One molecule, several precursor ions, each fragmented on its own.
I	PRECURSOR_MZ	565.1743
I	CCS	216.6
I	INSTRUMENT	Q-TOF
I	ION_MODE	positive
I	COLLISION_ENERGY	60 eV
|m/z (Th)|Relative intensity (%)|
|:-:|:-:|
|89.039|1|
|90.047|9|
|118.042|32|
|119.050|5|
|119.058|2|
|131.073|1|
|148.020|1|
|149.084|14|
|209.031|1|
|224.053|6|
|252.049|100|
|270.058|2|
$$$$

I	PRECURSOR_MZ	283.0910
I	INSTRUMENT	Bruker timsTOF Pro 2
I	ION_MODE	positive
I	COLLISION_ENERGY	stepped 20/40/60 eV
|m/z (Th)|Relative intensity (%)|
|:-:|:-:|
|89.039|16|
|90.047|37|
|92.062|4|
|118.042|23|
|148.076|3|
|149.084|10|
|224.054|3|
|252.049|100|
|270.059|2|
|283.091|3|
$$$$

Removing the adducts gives 282.0835 from 565.1743 as [2M+H]+; 282.0837 from 283.0910 as [M+H]+.
What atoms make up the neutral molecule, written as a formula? C16H14N2OS
Which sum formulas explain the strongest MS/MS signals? from the [2M+H]+ precursor, 252.049 C15H10NOS+; 119.050 C8H7O+; 90.047 C7H6+
What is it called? 3-{[(3-cyanophenyl)sulfanyl]methyl}-N-methylbenzamide
Connectivity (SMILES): CNC(=O)c1cccc(CSc2cccc(C#N)c2)c1
